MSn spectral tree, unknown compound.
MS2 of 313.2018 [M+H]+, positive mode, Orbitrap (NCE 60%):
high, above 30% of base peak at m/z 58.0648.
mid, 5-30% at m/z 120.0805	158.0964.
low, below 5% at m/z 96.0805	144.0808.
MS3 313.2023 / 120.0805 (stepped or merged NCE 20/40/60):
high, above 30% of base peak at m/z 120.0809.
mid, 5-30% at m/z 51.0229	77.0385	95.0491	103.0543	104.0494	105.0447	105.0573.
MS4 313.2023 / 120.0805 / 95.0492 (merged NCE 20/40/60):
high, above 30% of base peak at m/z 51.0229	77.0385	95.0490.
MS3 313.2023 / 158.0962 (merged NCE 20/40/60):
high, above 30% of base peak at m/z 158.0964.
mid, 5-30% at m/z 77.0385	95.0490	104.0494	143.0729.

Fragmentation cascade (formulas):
C18H25N4O+, minus C10H15N3O gives C8H10N+
C18H25N4O+, minus C7H13N3O gives C11H12N+
1. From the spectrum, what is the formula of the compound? C18H24N4O
2. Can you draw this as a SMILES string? CC(C)c1noc(CN2CC3CN(c4ccccc4)CC3C2)n1
